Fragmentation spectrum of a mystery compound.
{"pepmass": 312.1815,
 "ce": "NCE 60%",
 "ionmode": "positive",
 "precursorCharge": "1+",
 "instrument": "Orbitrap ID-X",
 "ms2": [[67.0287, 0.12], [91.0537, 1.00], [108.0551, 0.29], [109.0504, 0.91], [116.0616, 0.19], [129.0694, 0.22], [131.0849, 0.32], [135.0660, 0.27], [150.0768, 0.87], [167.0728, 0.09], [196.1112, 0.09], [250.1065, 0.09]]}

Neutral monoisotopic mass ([M+H]+): 312.1815 - 1.0073 = 311.1742 Da
The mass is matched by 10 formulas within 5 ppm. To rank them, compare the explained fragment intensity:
C17H21N5O -1.2 ppm, 96%
C14H22FN5O2 -4.9 ppm, 94%
C17H29NS2 +0.3 ppm, 34%
C16H25NO5 +3.1 ppm, 34%
C9H23ClFN9 -2.2 ppm, 17%
Highest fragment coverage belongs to C17H21N5O, which deviates by -1.2 ppm and has RDBE 10.
The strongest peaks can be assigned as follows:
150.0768 C6H8N5+, loss of C11H14O
135.0660 C6H7N4+, loss of C11H15NO
131.0849 C10H11+, loss of C7H11N5O
129.0694 C10H9+, loss of C7H13N5O
91.0537 C7H7+, loss of C10H15N5O
Identification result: N-(2-Methoxy-2-phenylbutyl)-5-methyl-[1,2,4]triazolo[1,5-a]pyrimidin-7-amine (C17H21N5O) with SMILES CCC(CNc1cc(C)nc2ncnn12)(OC)c1ccccc1.
